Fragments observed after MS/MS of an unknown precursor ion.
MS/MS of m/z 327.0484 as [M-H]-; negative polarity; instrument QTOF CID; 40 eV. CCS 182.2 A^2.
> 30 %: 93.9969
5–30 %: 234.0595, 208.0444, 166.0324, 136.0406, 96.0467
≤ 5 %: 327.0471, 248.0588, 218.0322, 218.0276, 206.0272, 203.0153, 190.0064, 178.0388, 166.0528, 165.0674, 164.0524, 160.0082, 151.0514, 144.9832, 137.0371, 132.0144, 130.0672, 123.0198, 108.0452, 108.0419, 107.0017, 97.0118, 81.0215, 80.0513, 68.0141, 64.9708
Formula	C13H16N2O4S2
Smiles	CNS(=O)(=O)c1cc(C(=O)NC(C)Cc2ccsc2)co1
Name	5-(methylsulfamoyl)-N-[1-(thiophen-3-yl)propan-2-yl]furan-3-carboxamide
